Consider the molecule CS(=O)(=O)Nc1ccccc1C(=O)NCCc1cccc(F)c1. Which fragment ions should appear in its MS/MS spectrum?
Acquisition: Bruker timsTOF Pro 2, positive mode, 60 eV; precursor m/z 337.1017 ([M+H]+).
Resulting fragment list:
peaks:
  - mz: 77.0385
    intensity: 15
  - mz: 91.0416
    intensity: 16
  - mz: 92.0256
    intensity: 64
  - mz: 92.0496
    intensity: 19
  - mz: 103.0544
    intensity: 31
  - mz: 104.0497
    intensity: 47
  - mz: 116.0497
    intensity: 5
  - mz: 119.0369
    intensity: 100
  - mz: 120.0443
    intensity: 65
  - mz: 123.0607
    intensity: 19
  - mz: 132.0442
    intensity: 8
Ion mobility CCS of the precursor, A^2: 171.7
